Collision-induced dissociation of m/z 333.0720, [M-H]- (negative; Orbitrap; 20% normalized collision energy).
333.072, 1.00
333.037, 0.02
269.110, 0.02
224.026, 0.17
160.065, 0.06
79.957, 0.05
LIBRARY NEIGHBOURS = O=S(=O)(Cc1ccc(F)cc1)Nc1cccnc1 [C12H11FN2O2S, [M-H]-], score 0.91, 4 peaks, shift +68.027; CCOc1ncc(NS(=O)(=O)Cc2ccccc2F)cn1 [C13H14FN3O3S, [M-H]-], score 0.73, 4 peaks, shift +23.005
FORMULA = C16H15FN2O3S
FRAGMENTS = 224.026 C9H8N2O3S-, 160.065 C9H8N2O-, 79.957 O3S-
SMILES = CN1C(=O)Cc2cc(NS(=O)(=O)Cc3ccc(F)cc3)ccc21
